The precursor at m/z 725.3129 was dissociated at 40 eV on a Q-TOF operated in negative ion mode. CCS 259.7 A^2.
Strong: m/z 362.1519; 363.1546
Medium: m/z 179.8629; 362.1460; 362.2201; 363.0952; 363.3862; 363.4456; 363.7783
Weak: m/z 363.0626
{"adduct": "[2M-H]-", "formula": "C21H21N3O3", "fragments": "362.1519 C21H20N3O3-", "rdbe": "13"}
